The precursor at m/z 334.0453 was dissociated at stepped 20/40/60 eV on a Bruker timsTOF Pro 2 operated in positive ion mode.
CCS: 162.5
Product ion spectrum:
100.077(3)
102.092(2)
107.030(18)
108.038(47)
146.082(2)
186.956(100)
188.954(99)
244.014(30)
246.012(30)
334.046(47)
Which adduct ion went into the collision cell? [M+H]+
Give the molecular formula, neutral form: C13H17BrFNO3
Top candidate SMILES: CCN(Cc1cc(Br)ccc1F)CC(C)(O)C(=O)O
